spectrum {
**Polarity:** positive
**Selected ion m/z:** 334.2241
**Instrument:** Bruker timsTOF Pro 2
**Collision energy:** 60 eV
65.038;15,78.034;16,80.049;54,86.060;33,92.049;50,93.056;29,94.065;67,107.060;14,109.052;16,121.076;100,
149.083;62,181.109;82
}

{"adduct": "[M+H]+", "precursor_ion": "C17H28N5O2+", "fragments": "181.109 C8H13N4O+, 149.083 C7H9N4+, 121.076 C7H9N2+, 94.065 C6H8N+, 93.056 C6H7N+, 92.049 C6H6N+, 86.060 C4H8NO+, 80.049 C5H6N+", "formula": "C17H27N5O2", "rdbe": "7", "groups": "amide; methoxy; tertiary amine; pyrrolidine", "smiles": "COC1CN(CC(=O)N(C2CCCC2)C2CC2)CC1c1c[nH]nn1"}
